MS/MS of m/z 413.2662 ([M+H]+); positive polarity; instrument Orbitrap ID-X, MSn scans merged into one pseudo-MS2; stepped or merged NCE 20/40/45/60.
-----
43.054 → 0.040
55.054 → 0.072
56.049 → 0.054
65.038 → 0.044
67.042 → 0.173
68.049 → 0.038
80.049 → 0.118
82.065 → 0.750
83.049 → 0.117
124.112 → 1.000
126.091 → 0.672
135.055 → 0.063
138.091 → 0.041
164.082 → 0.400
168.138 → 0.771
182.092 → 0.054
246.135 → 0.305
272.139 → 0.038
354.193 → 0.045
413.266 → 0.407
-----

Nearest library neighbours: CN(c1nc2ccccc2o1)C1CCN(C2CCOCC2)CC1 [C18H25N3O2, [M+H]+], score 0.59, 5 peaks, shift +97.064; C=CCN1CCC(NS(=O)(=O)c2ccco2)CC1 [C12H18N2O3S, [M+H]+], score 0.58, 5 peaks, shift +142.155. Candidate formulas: C22H32N6O2 (+0.6 ppm), C17H35F3N6S (-1.6 ppm), C20H42FO3PS (+3.1 ppm), C18H40N2O6S (-4.3 ppm), C16H34F2N6O4 (-4.9 ppm); 27 CHNOPSFCl formulas within 5 ppm. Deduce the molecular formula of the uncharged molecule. C22H32N6O2. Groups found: amide; tertiary amine; piperidine; pyrazole. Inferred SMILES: CC(C)N1CCC(CC(=O)N2CCc3c(c(-c4nc(C5CC5)no4)nn3C)C2)CC1.
